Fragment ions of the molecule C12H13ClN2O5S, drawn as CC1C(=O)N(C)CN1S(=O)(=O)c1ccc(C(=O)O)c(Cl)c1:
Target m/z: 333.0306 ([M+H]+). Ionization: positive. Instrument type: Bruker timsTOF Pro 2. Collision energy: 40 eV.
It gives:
idx, mass/charge, Int. %
1, 86.0602, 12
2, 93.0446, 9
3, 94.0518, 34
4, 99.0004, 28
5, 99.0558, 100
6, 110.9990, 32
7, 113.0714, 53
8, 137.9885, 7
9, 138.9935, 73
10, 154.9905, 76
11, 300.9864, 13
CCS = 176.8
